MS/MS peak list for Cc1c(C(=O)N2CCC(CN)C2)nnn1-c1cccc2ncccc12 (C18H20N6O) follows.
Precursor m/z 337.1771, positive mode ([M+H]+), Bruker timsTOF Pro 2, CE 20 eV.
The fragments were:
**TALL [over 30%]** 337.1782, 209.0719
**MEDIUM [5 to 30%]** 211.0878, 183.0929, 240.1141, 309.1727, 228.1145, 226.0986
**SHORT [up to 5%]** 127.0876, 280.1455, 84.0818, 199.0871, 281.1767
